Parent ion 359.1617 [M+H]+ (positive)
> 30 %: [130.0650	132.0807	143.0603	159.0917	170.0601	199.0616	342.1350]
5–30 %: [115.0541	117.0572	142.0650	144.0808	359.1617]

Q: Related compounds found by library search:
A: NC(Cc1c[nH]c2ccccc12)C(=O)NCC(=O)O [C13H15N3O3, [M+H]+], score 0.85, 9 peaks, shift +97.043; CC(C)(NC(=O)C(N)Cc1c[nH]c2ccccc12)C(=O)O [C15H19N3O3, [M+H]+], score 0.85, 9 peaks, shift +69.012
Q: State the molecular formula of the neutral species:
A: C20H18N6O
Q: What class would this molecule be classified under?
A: Indoles and derivatives / Tryptamines and derivatives
Q: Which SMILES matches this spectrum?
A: NC(Cc1c[nH]c2ccccc12)C(=O)NN=Cc1ccc2nccnc2c1
Q: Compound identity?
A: Rhosin
Q: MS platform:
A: Orbitrap ID-X, MSn scans merged into one pseudo-MS2
Q: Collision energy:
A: NCE 15/20/40/60 merged
